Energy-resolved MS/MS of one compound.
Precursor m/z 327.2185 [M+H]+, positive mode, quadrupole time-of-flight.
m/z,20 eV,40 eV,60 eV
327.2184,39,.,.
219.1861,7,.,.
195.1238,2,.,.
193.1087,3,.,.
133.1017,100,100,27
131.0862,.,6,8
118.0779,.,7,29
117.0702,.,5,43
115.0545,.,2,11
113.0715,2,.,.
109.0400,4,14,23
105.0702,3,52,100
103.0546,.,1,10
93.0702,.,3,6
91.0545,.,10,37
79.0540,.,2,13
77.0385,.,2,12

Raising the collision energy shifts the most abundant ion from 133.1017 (C10H13+) to 105.0702 (C8H9+).
- Assign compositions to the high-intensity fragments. 133.1017 C10H13+, 118.0779 C9H10+, 117.0702 C9H9+, 115.0545 C9H7+, 109.0400 C5H5N2O+, 105.0702 C8H9+, 91.0545 C7H7+, 79.0540 C6H7+
- Which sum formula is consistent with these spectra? C19H26N4O
- Give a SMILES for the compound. Cc1[nH]ncc1C(=O)N1CCN(Cc2ccc(C(C)C)cc2)CC1
